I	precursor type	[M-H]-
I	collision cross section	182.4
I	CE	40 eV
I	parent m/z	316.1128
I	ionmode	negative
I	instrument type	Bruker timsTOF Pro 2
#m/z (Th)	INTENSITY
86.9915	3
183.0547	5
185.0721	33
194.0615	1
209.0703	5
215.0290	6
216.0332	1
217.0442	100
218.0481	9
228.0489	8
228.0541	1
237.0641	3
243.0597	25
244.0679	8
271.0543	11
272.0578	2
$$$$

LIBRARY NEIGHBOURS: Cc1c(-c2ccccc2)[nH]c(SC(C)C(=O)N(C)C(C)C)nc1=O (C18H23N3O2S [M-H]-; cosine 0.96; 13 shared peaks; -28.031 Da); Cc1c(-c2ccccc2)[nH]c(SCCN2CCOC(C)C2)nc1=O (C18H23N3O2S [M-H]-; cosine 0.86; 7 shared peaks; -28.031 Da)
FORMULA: C16H19N3O2S
SMILES: Cc1c(-c2ccccc2)[nH]c(SC(C)C(=O)N(C)C)nc1=O
